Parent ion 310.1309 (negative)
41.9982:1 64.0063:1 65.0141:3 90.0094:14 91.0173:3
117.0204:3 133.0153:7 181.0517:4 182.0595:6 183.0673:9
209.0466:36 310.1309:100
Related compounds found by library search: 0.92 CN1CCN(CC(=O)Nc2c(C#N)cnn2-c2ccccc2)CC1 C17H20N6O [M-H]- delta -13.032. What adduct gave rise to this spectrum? [M-H]-. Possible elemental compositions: C16H17N5O2 (-0.2 ppm), C11H20F3N5S (-3.1 ppm), C13H18FN5O3 (-3.8 ppm); 14 CHNOPSFCl formulas within 5 ppm. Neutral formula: C16H17N5O2. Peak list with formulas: 209.0466 C11H5N4O-; 183.0673 C10H7N4-; 182.0595 C10H6N4-; 133.0153 C5HN4O-; 90.0094 C4N3-. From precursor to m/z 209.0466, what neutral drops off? C5H11NO. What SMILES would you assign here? N#Cc1cnn(-c2ccccc2)c1NC(=O)CN1CCOCC1. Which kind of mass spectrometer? Orbitrap ID-X. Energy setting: merged NCE 20/60.
